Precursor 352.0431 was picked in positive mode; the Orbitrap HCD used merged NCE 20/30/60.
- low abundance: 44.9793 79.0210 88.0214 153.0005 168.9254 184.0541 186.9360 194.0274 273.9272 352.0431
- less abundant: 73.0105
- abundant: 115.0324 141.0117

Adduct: [M+H]+
Formula: C14H13N3O4S2
Class: Organoheterocyclic compounds > Benzothiazines
Smiles: Cc1cnc(NC(=O)C2=C(O)c3ccccc3S(=O)(=O)N2C)s1
Name: meloxicam
